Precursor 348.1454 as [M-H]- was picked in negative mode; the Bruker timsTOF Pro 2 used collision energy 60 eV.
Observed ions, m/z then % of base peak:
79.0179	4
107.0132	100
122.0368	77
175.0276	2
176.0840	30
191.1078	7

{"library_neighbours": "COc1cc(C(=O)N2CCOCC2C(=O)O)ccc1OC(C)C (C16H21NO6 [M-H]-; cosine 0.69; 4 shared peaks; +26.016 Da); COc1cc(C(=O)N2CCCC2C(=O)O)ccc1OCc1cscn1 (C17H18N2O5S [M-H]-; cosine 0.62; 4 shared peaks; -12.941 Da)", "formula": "C18H23NO6", "fragments": "191.1078 C12H15O2-, 176.0840 C11H12O2-, 122.0368 C7H6O2-, 79.0179 C5H3O-", "name": "4-[4-(cyclopentyloxy)-3-methoxybenzoyl]morpholine-3-carboxylic acid", "smiles": "COc1cc(C(=O)N2CCOCC2C(=O)O)ccc1OC1CCCC1"}
